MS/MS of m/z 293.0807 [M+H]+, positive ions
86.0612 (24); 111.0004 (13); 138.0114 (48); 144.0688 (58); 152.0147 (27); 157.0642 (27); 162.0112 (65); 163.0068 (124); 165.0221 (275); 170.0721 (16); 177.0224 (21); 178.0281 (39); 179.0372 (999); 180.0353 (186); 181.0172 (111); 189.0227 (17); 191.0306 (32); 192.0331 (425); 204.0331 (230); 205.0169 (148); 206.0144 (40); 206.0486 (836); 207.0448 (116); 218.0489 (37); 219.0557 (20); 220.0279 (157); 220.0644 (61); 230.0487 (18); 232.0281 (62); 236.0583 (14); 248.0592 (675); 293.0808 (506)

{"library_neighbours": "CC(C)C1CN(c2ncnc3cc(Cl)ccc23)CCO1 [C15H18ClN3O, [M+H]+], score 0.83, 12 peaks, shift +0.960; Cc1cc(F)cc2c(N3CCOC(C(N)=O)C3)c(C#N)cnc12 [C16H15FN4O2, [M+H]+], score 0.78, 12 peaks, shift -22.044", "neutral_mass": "292.0727", "candidate_formulas": "C9H14FN4O4P (-0.8 ppm), C13H13ClN4O2 (+2.5 ppm), C7H13F4N4O2P (+7.5 ppm), C11H17O7P (+7.6 ppm), C8H11ClF2N8 (-9.9 ppm); 57 CHNOPSFCl formulas within 10 ppm", "formula": "C13H13ClN4O2", "groups": "amide, benzene ring, morpholine, pyrimidine, aryl chloride", "smiles": "NC(=O)C1CN(c2ncnc3cc(Cl)ccc23)CCO1", "instrument": "Bruker timsTOF Pro 2", "collision_energy": "40 eV", "ccs": "160.7"}
